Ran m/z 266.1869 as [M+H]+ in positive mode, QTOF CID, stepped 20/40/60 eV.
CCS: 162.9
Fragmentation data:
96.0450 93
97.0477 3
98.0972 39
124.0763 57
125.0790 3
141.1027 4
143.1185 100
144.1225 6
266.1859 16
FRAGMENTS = 143.1185 C7H15N2O+, 124.0763 C7H10NO+, 96.0450 C5H6NO+
FORMULA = C14H23N3O2
GROUPS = amide, tertiary amine, piperidine
NAME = 1-[(3-ethyl-5-methyl-1,2-oxazol-4-yl)methyl]-2-methylpiperidine-2-carboxamide
SMILES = CCc1noc(C)c1CN1CCCCC1(C)C(N)=O
